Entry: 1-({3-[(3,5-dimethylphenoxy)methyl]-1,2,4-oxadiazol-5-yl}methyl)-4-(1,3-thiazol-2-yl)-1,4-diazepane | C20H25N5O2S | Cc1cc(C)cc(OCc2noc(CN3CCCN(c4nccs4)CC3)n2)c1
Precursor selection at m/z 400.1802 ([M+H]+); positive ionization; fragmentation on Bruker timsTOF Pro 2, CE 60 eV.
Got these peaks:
m/z (Th)	abundance (%)	Annotation
153.0486	100	C7H9N2S+
151.0328	20	C7H7N2S+
141.0484	28	C6H9N2S+
127.0328	21	C5H7N2S+
113.0171	25	C4H5N2S+
111.0012	10	C4H3N2S+
100.0217	7
70.0653	15	C4H8N+
CCS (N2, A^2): 187.7
